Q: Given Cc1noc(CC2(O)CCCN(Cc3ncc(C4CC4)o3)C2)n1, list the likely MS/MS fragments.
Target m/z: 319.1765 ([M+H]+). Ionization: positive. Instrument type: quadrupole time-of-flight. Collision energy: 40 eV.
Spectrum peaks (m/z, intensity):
strong (>30%): 112.077 [C6H10NO+] 122.061 [C7H8NO+] 210.125 [C10H16N3O2+]
medium (5-30%): 96.082 [C6H10N+] 180.114 [C9H14N3O+] 192.114 [C10H14N3O+]
weak (<5%): 94.066 [C6H8N+] 110.097 [C7H12N+] 126.092 [C7H12NO+] 151.087 [C8H11N2O+] 167.083 [C8H11N2O2+]
